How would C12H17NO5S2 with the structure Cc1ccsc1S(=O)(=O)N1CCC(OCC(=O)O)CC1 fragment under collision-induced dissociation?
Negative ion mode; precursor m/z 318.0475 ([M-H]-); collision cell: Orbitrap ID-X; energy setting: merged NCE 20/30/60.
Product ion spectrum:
- big peaks [>30%]: 318.0474 175.9841 75.0082 77.9649
- mid-size peaks [5-30%]: 97.0111 260.0421 129.0553 71.0498
